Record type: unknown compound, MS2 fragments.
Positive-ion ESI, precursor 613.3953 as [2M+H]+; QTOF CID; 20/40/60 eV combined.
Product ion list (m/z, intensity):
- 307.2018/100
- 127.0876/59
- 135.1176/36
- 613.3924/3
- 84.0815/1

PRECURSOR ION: C34H53N4O6+
FORMULA: C17H26N2O3
SMILES: NC(=O)N1CCCC1COC(=O)C12CC3CC(CC(C3)C1)C2
